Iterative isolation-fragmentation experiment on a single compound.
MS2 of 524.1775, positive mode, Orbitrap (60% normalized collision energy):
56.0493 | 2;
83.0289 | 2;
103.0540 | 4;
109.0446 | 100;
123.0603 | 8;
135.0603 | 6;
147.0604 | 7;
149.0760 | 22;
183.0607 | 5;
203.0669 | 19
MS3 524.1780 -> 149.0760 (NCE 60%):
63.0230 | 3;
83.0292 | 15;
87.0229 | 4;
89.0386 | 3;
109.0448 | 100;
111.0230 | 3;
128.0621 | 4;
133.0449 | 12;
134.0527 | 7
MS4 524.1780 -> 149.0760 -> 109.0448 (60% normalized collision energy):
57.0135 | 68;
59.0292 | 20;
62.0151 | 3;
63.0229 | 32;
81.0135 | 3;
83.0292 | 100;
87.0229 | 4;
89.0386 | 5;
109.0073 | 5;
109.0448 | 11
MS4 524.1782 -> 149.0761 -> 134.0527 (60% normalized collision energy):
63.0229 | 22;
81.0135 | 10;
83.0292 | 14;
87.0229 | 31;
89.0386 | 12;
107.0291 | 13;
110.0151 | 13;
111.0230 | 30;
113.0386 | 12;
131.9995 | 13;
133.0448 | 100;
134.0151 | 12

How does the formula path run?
C28H28ClF5NO+ -(C18H18ClF4NO)-> C10H10F+ -(C3H4)-> C7H6F+
C28H28ClF5NO+ -(C18H18ClF4NO)-> C10H10F+ -(CH3)-> C9H7F+
Question: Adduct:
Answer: [M+H]+
Question: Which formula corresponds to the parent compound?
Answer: C28H27ClF5NO
Question: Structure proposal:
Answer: OC1(c2ccc(Cl)c(C(F)(F)F)c2)CCN(CCCC(c2ccc(F)cc2)c2ccc(F)cc2)CC1
Question: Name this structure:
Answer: Penfluridol
